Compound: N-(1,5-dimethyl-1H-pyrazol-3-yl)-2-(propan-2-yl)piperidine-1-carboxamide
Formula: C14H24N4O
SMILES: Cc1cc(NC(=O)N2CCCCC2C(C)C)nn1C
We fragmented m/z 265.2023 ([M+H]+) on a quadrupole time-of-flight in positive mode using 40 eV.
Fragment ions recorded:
69.045 <2.7> C3H5N2+
69.070 <19.1> C5H9+
95.061 <3.0> C5H7N2+
110.072 <10.6> C5H8N3+
111.117 <2.6> C8H15+
112.087 <9.7> C5H10N3+
128.144 <13.7> C8H18N+
138.067 <100.0> C6H8N3O+
154.123 <4.9> C9H16NO+
